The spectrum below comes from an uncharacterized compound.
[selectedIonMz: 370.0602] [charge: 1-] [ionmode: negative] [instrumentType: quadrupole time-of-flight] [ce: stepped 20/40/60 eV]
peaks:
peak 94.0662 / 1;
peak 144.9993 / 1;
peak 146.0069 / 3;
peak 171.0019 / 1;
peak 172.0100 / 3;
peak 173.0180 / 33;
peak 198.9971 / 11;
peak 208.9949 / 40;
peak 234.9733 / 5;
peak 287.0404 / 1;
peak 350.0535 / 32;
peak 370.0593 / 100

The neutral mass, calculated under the [M-H]- assumption, is 370.0602 + 1.0073 = 371.0675 Da.
Of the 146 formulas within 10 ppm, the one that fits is C16H16ClF2N3OS (+1.1 ppm, RDBE 9).
Explained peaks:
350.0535 C16H14ClFN3OS-, loss of hydrogen fluoride (FH)
234.9733 C10H4ClN2OS-, loss of C6H11F2N
208.9949 C9H6ClN2S-, loss of C7H9F2NO
198.9971 C10H3N2OS-, loss of C6H12ClF2N
173.0180 C9H5N2S-, loss of C7H10ClF2NO
Substructure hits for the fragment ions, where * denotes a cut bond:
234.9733 *C(=O)Nc1ccc(-c2ccc(Cl)s2)nc1
208.9949 *Nc1ccc(-c2ccc(Cl)s2)nc1
198.9971 *C(=O)Nc1ccc(-c2ccc(*)s2)nc1
173.0180 *Nc1ccc(-c2ccc(*)s2)nc1
Compound: c1(NC(=O)N2CCCC(F)(F)CC2)ccc(-c2ccc(Cl)s2)nc1; Formula: C16H16ClF2N3OS
